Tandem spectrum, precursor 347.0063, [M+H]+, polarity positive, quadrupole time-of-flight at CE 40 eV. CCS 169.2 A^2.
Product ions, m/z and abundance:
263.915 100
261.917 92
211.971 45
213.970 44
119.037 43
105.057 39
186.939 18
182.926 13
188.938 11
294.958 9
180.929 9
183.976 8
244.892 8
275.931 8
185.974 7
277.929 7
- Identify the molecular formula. C12H15BrN2O3S
- Canonical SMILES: CN(C(=O)c1ccc(Br)c(S(N)(=O)=O)c1)C1CCC1
- Name: 4-bromo-N-cyclobutyl-N-methyl-3-sulfamoylbenzamide
